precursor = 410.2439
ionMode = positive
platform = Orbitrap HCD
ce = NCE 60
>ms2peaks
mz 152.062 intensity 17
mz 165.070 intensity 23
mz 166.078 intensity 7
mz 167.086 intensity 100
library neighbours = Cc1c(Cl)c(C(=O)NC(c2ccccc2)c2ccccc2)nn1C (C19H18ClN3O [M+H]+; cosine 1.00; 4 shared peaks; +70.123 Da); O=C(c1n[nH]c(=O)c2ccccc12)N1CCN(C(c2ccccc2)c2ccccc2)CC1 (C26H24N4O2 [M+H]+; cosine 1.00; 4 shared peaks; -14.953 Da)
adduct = [M+H]+
formula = C24H31N3O3
fragments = 167.086 C13H11+, 166.078 C13H10+, 165.070 C13H9+
smiles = CCC(C)C(NC(=O)N1CCN(C(c2ccccc2)c2ccccc2)CC1)C(=O)O
name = rac-(2S,3R)-2-[(4-benzhydrylpiperazine-1-carbonyl)amino]-3-methyl-pentanoic acid
